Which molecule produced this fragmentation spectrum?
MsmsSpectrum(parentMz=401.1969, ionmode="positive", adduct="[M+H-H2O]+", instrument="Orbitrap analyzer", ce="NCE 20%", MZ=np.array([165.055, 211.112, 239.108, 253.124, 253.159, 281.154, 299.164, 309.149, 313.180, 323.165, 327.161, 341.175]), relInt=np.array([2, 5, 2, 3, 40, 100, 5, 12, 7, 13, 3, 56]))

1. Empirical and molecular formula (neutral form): C23H30O7
2. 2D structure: COC(=O)C1(C)CCC(=O)C2(C)c3c(O)cc(C(C)C)cc3C(O)C(OC(C)=O)C12
